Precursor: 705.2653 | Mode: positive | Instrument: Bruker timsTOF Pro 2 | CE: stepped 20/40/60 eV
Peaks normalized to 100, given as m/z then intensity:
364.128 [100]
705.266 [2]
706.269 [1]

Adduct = [2M+Na]+
Formula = C18H19N3O4
Fragments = 364.128 C18H19N3NaO4+
Rdbe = 11
